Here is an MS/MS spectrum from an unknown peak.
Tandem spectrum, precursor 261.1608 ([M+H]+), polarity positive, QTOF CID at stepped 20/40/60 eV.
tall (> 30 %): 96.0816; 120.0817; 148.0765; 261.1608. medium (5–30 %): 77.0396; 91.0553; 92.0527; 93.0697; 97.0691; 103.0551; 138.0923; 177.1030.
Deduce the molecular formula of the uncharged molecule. C15H20N2O2. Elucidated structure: CC(C)c1ccc(C(=O)N2CCC23CCOC3)nc1.
